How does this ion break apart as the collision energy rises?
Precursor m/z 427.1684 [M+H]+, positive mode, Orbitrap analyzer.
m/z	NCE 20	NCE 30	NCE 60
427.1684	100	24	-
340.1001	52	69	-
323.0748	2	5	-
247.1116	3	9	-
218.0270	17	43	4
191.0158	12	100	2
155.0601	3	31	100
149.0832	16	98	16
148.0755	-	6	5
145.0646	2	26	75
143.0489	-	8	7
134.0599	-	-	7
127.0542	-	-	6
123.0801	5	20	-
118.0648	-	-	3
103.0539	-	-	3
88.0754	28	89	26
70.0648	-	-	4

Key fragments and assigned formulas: 340.1001 C19H18NO3S+, 218.0270 C11H8NO2S+, 191.0158 C10H7O2S+, 149.0832 C9H11NO+, 145.0646 C10H9O+, 123.0801 C8H11O+, 88.0754 C4H10NO+. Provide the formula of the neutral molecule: C23H26N2O4S. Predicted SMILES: COc1cccc(C(CNS(=O)(=O)c2cccc3ccccc23)N2CCOCC2)c1.
